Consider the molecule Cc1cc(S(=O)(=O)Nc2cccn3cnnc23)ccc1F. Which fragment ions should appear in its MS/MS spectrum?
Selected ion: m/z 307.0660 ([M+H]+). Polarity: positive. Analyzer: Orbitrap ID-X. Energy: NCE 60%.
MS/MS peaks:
80.0365 130
107.0474 281
109.0445 66
134.0583 999
137.0507 35
214.0774 28
